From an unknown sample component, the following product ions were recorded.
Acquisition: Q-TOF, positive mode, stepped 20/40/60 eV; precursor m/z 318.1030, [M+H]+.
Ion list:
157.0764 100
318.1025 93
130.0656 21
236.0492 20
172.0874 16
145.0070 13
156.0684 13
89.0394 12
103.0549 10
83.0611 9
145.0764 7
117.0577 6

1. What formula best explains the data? C14H15N5O2S
2. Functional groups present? sulfonamide, benzene ring, pyrazole
3. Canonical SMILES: S(=O)(=O)(NCc1cccc(-n2cccn2)c1)c1cn[nH]c1C
